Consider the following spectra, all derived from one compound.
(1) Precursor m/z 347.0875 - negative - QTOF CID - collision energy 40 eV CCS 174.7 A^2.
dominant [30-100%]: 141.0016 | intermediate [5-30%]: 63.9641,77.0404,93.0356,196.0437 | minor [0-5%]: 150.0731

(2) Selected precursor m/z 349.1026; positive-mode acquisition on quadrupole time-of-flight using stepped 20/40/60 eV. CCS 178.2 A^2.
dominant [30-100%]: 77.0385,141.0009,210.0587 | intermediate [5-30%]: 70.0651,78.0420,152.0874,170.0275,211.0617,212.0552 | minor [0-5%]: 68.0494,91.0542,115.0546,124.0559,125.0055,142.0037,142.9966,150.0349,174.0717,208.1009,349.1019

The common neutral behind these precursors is 348.0948 from 347.0875 as [M-H]-, 348.0953 from 349.1026 as [M+H]+.
1. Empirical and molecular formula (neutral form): C17H17FN2O3S
2. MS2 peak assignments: from the [M+H]+ precursor, 210.0587 C10H12NO2S+; 170.0275 C7H8NO2S+; 141.0009 C6H5O2S+; 77.0385 C6H5+; 70.0651 C4H8N+
3. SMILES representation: c1ccc(F)cc1NC(=O)CN(CC=C)S(=O)(=O)c1ccccc1
